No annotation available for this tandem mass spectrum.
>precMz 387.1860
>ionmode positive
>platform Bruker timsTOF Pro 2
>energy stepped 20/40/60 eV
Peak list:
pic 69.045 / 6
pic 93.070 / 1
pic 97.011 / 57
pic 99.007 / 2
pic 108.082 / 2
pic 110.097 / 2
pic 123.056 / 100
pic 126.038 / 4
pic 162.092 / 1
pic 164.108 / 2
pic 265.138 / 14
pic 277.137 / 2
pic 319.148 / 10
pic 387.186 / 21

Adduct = [M+H]+
Neutral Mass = 386.1776
Precursor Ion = C20H27N4O2S+
Fragments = 265.138 C14H21N2OS+, 123.056 C6H7N2O+, 97.011 C5H5S+
Formula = C20H26N4O2S
Rdbe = 10
Groups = amide, piperidine, thiophene, pyrazole
Smiles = CC(=O)N(Cc1ccsc1)C1CC12CCN(C(=O)CCn1cccn1)CC2
Name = N-{6-[3-(1H-pyrazol-1-yl)propanoyl]-6-azaspiro[2.5]octan-1-yl}-N-[(thiophen-3-yl)methyl]acetamide
